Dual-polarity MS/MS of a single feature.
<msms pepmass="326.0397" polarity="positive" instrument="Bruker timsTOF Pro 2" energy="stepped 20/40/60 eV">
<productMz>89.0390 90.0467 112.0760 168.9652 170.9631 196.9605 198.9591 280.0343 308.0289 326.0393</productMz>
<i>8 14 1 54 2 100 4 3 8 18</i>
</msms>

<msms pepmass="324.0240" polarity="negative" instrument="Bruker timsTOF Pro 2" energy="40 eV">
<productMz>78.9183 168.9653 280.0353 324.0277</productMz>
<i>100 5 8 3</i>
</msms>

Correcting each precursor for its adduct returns 325.0324 from 326.0397 as [M+H]+, 325.0313 from 324.0240 as [M-H]-.
1. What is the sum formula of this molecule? C14H16BrNO3
2. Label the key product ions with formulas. from the [M+H]+ precursor, 308.0289 C14H15BrNO2+; 196.9605 C8H6BrO+; 168.9652 C7H6Br+; 90.0467 C7H6+; 89.0390 C7H5+
3. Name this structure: 1-(5-bromo-2-methylbenzoyl)piperidine-3-carboxylic acid
4. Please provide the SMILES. Cc1ccc(Br)cc1C(=O)N1CCCC(C(=O)O)C1
